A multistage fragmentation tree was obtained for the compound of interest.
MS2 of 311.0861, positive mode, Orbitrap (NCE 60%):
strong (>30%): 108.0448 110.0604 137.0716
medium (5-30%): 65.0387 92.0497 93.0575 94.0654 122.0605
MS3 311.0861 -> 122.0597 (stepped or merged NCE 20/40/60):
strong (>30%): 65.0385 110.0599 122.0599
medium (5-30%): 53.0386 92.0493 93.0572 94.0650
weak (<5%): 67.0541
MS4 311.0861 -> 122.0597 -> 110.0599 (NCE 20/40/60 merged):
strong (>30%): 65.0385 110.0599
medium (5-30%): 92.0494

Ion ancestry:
C14H16FN2O3S+ -(C7H8FNO2S)-> C7H8NO+ -(C)-> C6H8NO+
adduct	[M+H]+
formula	C14H15FN2O3S
smiles	COc1ncccc1CN(C)S(=O)(=O)c1ccccc1F
name	2-FLUORO-N-[(2-METHOXYPYRIDIN-3-YL)METHYL]-N-METHYLBENZENE-1-SULFONAMIDE
